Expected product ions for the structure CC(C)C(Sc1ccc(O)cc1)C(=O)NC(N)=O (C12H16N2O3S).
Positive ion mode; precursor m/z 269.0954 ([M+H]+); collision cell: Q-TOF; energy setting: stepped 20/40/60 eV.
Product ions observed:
[
Mz 81.034 h 11
Mz 83.049 h 6
Mz 87.027 h 6
Mz 97.011 h 16
Mz 125.006 h 100
Mz 139.022 h 7
Mz 181.068 h 75
]
CCS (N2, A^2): 160.7
